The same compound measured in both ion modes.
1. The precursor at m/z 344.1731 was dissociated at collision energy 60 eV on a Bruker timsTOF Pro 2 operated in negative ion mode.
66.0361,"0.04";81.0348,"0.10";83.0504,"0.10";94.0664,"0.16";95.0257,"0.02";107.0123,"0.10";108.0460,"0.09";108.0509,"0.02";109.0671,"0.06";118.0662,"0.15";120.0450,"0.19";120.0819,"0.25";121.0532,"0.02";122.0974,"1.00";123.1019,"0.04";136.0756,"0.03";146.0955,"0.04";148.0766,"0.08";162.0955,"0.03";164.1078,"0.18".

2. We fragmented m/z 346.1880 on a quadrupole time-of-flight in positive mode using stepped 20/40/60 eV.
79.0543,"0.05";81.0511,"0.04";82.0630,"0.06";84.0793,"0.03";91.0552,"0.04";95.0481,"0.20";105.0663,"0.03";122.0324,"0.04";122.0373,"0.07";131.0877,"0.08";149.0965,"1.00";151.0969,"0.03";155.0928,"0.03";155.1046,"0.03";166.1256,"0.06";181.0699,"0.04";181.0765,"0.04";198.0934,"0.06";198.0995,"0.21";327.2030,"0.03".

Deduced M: 345.1804 from 344.1731 as [M-H]-, 345.1807 from 346.1880 as [M+H]+.
1. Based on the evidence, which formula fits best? C17H23N5O3
2. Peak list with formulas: from the [M-H]- precursor, 164.1078 C10H14NO-; 122.0974 C8H12N-; 120.0819 C8H10N-; 120.0450 C7H6NO-; 94.0664 C6H8N-
3. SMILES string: CNC(=O)Cn1cc(NC(=O)N2CCCCC2c2ccc(C)o2)cn1
